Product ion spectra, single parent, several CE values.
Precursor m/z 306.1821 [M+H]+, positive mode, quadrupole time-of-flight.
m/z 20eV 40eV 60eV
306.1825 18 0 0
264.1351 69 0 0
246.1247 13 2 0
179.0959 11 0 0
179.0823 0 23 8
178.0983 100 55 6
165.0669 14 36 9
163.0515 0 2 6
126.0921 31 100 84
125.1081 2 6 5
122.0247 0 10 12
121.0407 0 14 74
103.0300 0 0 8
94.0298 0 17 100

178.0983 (C9H12N3O+) dominates at low energy and 94.0298 (C5H4NO+) at high energy.
FORMULA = C16H23N3O3
SMILES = CC(C)Oc1cccc(C(=O)N2CCN(C)C(=O)C2(C)C)n1
